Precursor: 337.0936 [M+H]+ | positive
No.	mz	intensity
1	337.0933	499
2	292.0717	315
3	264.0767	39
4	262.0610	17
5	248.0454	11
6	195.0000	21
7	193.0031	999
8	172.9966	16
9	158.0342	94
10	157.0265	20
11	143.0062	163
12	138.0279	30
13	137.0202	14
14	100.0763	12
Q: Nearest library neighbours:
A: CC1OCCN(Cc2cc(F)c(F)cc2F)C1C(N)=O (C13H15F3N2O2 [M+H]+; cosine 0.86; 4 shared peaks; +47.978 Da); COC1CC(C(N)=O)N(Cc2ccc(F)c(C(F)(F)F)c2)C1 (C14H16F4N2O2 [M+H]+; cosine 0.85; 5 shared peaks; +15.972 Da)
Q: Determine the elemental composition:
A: C14H16ClF3N2O2
Q: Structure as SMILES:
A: Clc1cc(CN2CC(C)OC(C(N)=O)C2)cc(C(F)(F)F)c1
Q: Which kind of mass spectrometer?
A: Bruker timsTOF Pro 2
Q: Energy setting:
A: stepped 20/40/60 eV
Q: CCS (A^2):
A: 175.9
